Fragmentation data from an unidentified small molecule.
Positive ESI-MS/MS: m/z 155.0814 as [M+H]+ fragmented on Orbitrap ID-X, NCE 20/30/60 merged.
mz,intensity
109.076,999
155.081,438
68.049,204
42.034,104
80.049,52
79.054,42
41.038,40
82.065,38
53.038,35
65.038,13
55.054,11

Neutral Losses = CH2O2 (formic acid (or H2O + CO)) to 109.076
Formula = C7H10N2O2
Smiles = Cc1cc(C)n(CC(=O)O)n1
